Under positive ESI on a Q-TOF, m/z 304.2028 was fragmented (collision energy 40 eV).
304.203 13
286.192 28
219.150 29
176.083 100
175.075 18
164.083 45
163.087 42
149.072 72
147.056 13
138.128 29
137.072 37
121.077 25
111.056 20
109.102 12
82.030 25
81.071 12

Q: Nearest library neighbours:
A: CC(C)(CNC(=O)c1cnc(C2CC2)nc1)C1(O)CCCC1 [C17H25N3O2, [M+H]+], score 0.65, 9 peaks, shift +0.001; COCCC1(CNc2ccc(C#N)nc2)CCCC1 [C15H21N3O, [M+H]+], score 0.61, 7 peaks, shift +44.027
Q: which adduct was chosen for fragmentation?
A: [M+H]+
Q: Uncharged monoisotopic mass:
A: 303.1947
Q: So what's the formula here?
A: C17H25N3O2
Q: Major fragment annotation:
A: 286.192 C17H24N3O+; 176.083 C9H10N3O+; 164.083 C8H10N3O+; 149.072 C8H9N2O+; 138.128 C9H16N+
Q: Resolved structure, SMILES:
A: CC1(C)CCC(O)(CNC(=O)c2cnc(C3CC3)nc2)CC1
